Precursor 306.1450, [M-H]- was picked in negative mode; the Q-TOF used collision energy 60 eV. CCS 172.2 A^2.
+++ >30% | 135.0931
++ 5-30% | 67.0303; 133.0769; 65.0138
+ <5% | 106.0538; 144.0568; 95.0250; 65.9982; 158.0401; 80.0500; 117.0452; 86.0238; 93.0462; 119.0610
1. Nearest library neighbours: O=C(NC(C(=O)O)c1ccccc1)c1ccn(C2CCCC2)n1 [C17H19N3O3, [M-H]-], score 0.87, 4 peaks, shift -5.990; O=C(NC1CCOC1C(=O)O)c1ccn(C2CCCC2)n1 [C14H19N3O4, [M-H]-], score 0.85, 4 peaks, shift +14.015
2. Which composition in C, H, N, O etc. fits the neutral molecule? C15H21N3O4
3. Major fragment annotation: 135.0931 C8H11N2-; 133.0769 C8H9N2-; 106.0538 C6H6N2-; 67.0303 C3H3N2-; 65.0138 C3HN2-
4. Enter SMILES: O=C(O)CC1CN(C(=O)c2ccn(C3CCCC3)n2)CCO1
